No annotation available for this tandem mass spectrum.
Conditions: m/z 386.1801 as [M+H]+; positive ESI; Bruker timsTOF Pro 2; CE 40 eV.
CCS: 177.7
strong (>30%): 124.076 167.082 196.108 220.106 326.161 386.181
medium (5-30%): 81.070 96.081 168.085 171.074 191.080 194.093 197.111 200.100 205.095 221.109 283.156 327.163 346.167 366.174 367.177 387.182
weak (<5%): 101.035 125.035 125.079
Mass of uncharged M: 385.1726. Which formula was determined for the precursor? C17H23F3N5O2+. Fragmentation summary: 366.174 C17H22F2N5O2+, 326.161 C17H20N5O2+, 220.106 C9H13F3N3+, 196.108 C9H14N3O2+, 194.093 C9H12N3O2+, 167.082 C8H11N2O2+, 124.076 C7H10NO+, 96.081 C6H10N+. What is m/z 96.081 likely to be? C6H10N+. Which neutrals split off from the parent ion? FH (hydrogen fluoride) to 366.174. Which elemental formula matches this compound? C17H22F3N5O2. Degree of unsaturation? 8. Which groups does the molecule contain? imide; secondary amine; urea; imidazole; trifluoromethyl. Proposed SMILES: O=C1NC(=O)C2(CCC(NCC3CCc4nc(C(F)(F)F)cn4C3)CC2)N1.
